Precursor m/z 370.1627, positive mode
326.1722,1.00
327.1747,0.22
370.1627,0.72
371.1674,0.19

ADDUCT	[M+Na]+
FORMULA	C19H25NO5
NEUTRAL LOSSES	CO2 (carbon dioxide) to 326.1722
GROUPS	carboxylic acid; lactam; benzene ring
SMILES	C1COc2c(cccc2C2C(C(=O)O)CCC(=O)N2CC(C)(C)C)O1
NAME	2-(2,3-dihydro-1,4-benzodioxin-5-yl)-1-(2,2-dimethylpropyl)-6-oxopiperidine-3-carboxylic acid
INSTRUMENT	Bruker timsTOF Pro 2
COLLISION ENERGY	20 eV
CCS	192.1
